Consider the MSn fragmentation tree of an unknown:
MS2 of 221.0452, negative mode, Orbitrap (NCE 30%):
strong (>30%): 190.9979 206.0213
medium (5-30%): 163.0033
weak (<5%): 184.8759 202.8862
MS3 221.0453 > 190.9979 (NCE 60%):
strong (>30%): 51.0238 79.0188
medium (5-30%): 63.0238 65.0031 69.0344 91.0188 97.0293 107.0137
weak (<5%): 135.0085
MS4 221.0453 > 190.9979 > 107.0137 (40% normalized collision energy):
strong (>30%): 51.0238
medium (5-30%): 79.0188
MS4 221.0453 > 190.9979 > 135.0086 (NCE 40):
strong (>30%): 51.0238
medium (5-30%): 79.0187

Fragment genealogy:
C11H9O5- -(C2H6)-> C9H3O5- -(C2O2)-> C7H3O3-
- What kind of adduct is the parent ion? [M-H]-
- Give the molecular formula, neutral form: C11H10O5
- Predicted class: Hydroxycoumarins
- Anyone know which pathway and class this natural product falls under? Shikimates and Phenylpropanoids / Coumarins / Simple coumarins
- Inferred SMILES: c1cc(=O)oc2c(OC)c(O)c(OC)cc12
- Name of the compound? Isofraxidin
- Organisms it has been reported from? Eleutherococcus senticosus, Artemisia minor and others
